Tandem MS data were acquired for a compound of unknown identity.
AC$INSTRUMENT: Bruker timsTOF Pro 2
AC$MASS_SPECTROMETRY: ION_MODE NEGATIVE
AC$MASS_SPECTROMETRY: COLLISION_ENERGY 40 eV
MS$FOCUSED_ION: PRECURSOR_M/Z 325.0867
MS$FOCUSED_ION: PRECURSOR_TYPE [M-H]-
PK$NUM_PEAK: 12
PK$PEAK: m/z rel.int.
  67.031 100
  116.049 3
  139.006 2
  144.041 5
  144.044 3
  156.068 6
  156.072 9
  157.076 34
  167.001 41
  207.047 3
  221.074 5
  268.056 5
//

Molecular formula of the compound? C17H15ClN4O
Please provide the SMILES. O=C(NCc1ccc(Cl)cn1)c1cccc(Cn2ccnc2)c1
